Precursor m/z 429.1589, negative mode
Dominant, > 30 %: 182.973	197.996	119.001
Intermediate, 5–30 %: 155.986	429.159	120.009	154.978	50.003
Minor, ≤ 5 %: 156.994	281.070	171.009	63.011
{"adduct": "[M-H]-", "candidate_formulas": "C23H27ClN2O4 (+0.6 ppm), C16H27ClN8O2S (-1.0 ppm), C10H27F4N8O2PS (+2.4 ppm), C14H31N4O7PS (+2.5 ppm); 88 CHNOPSFCl formulas within 5 ppm", "formula": "C23H27ClN2O4", "groups": "amide, methoxy, benzene ring, piperidine, aryl chloride", "smiles": "COc1cc(OC)c(NC(=O)C2CCCN(C(=O)c3cc(C)cc(C)c3)C2)cc1Cl", "instrument": "Orbitrap ID-X, MSn scans merged into one pseudo-MS2", "collision_energy": "merged NCE 20/40/45/60"}
